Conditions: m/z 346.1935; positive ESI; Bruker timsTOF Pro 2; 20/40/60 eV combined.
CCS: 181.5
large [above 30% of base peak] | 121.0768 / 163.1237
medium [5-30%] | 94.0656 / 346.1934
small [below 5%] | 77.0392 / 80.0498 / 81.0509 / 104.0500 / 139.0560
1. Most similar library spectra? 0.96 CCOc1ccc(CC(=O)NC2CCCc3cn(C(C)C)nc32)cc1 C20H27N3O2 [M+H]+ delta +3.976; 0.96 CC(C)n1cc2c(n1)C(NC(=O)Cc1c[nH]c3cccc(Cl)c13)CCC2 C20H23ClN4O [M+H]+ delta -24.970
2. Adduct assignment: [M+H]+
3. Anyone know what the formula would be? C19H24FN3O2
4. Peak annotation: 94.0656 C6H8N+
5. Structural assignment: COc1ccc(F)cc1CC(=O)NC1CCCc2cn(C(C)C)nc21
